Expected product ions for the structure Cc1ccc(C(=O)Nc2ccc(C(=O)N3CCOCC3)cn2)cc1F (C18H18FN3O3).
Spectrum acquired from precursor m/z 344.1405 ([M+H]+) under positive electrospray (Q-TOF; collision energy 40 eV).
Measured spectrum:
major (30-100%): [137.040 [C8H6FO+]]
moderate (5-30%): [109.045 [C7H6F+], 114.055 [C5H8NO2+], 326.131 [C18H17FN3O2+]]
minor (0-5%): [83.030, 191.083, 209.093]
Ion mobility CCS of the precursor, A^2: 189.4
